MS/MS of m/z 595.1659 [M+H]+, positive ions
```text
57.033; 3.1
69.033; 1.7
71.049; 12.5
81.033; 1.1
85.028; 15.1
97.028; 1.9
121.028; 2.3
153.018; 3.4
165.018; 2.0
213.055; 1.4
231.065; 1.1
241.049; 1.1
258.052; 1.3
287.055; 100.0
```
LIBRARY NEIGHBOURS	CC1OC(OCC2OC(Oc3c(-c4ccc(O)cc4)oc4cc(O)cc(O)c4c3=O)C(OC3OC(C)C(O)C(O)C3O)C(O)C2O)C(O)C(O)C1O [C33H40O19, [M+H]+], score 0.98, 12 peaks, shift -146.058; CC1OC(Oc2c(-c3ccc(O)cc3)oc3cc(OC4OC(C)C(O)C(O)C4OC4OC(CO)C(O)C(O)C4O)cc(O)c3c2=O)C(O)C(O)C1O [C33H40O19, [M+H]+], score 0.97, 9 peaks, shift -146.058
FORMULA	C27H30O15
FRAGMENTS	287.055 C15H11O6+; 153.018 C7H5O4+; 85.028 C4H5O2+; 71.049 C4H7O+; 57.033 C3H5O+
CLASS	Flavonoid glycosides
SMILES	CC1OC(OCC2OC(Oc3c(-c4ccc(O)cc4)oc4cc(O)cc(O)c4c3=O)C(O)C(O)C2O)C(O)C(O)C1O
INSTRUMENT	Orbitrap ID-X
COLLISION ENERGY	60% (normalized)
